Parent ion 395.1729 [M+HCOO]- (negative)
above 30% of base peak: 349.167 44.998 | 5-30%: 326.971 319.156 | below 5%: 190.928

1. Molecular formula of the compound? C20H22N4O2
2. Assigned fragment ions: 349.167 C20H21N4O2-, 319.156 C19H19N4O-
3. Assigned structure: Cc1cc(C(=O)N2CCC(CO)(c3ccccc3)C2)c2c(C)[nH]nc2n1
4. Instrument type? Orbitrap ID-X
5. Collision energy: NCE 20%
